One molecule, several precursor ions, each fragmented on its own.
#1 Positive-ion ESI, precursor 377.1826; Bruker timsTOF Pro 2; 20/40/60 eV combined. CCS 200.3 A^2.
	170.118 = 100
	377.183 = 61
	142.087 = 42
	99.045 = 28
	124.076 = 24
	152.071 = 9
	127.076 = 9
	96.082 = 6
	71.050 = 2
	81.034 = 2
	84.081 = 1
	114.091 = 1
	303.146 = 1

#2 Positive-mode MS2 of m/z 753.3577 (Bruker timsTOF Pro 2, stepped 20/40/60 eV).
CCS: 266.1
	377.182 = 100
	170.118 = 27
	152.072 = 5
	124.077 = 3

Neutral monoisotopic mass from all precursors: 376.1753 from 377.1826 as [M+H]+; 376.1752 from 753.3577 as [2M+H]+.
{"formula": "C18H24N4O5", "fragments": "from the [2M+H]+ precursor, 377.182 C18H25N4O5+, 170.118 C9H16NO2+, 152.072 C8H10NO2+", "smiles": "CCOC(=O)C1CCCN(CC(=O)Nc2cc(C(N)=O)cc(C(N)=O)c2)C1"}
